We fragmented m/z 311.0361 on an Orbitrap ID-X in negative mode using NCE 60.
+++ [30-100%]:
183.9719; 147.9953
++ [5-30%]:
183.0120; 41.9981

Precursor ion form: [M-H]-
From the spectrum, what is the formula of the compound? C14H14Cl2N2O2
Precursor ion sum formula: C14H13Cl2N2O2-
Fragment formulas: 183.9719 C8H4Cl2N-, 147.9953 C8H3ClN-, 41.9981 CNO-
Which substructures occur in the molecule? amide; benzene ring; indole; aryl chloride
Which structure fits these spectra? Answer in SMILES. CC1(NC(=O)c2cc3c(Cl)c(Cl)ccc3[nH]2)CCOC1
